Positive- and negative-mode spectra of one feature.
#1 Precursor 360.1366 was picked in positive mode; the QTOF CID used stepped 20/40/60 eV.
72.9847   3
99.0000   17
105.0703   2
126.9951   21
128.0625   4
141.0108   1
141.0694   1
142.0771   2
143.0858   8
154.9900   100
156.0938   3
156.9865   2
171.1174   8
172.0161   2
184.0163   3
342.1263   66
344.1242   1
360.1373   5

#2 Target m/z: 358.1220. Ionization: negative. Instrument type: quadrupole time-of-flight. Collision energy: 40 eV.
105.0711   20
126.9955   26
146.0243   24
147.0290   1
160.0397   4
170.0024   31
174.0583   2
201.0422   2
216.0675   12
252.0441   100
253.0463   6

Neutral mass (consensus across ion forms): 359.1293 from 360.1366 as [M+H]+; 359.1293 from 358.1220 as [M-H]-
{"formula": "C20H22ClNO3", "fragments": "from the [M+H]+ precursor, 342.1263 C20H21ClNO2+; 171.1174 C13H15+; 154.9900 C7H4ClO2+; 126.9951 C6H4ClO+; 99.0000 C5H4Cl+", "smiles": "Cc1cccc(CC2(O)CCN(C(=O)c3cc(O)ccc3Cl)CC2)c1"}
